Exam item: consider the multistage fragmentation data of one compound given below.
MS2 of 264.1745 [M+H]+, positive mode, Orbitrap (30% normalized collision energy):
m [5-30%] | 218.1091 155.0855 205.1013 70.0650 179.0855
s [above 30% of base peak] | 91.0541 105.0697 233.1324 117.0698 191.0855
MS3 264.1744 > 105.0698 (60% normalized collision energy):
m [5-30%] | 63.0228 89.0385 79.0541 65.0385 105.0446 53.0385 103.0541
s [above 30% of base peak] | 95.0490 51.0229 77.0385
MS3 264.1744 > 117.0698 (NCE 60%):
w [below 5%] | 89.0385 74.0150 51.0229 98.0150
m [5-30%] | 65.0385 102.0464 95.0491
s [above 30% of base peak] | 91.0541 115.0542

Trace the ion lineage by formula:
C19H22N+ -(C11H13N)-> C8H9+
C19H22N+ -(C10H13N)-> C9H9+
FORMULA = C19H21N
SMILES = CNCCC=C1c2ccccc2CCc2ccccc21
NAME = nortriptyline
